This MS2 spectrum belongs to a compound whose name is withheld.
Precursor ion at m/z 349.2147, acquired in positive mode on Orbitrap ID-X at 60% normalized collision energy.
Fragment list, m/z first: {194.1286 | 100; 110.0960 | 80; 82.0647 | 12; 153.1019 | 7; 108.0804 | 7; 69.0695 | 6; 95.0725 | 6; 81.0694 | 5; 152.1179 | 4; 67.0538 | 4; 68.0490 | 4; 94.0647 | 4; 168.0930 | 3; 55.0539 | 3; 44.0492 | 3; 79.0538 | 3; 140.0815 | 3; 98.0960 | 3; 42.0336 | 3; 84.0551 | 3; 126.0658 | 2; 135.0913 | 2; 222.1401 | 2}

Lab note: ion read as [M+H]+, so M = 349.2147 - 1.0073 = 348.2074 Da.
Elemental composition C17H25FN6O (+0.1 ppm, RDBE 8), picked from 16 formulas within 5 ppm.
Subformula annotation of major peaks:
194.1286 C10H16N3O+, loss of C7H10FN3
153.1019 C8H13N2O+, loss of C9H13FN4
110.0960 C7H12N+, loss of C10H14FN5O
108.0804 C7H10N+, loss of C10H16FN5O
82.0647 C5H8N+, loss of C12H18FN5O
Candidate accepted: CCc1ncnc(N(C)CC2CCN(Cc3noc(C)n3)CC2)c1F, C17H25FN6O.
